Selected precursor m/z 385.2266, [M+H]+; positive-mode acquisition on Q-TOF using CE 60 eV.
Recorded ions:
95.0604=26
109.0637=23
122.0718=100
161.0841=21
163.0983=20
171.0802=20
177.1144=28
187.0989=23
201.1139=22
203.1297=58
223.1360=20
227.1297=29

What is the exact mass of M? 384.2186. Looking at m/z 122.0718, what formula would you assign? C6H8N3+. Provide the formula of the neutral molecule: C19H25FN8. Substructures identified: aniline nitrogen; nitrile; pyrrolidine; pyrimidine. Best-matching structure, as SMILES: c1cc(N2CC(F)CC2CN(C)c2nnc(C)c(C)c2C#N)nc(N(C)C)n1.
